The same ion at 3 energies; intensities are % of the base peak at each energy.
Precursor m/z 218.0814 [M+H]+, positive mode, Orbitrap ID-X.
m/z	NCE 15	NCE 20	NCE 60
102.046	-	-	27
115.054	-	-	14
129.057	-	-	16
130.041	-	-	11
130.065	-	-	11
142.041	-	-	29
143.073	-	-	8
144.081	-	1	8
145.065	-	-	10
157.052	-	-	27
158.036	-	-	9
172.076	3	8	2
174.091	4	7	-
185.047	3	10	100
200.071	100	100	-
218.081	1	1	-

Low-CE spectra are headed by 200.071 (C12H10NO2+); high-CE spectra are headed by 185.047 (C11H7NO2+).
Q: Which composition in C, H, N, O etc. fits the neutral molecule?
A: C12H11NO3
Q: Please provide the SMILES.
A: COc1ccccc1-c1c[nH]cc1C(=O)O
Q: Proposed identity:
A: 4-(2-methoxyphenyl)-1H-pyrrole-3-carboxylic acid
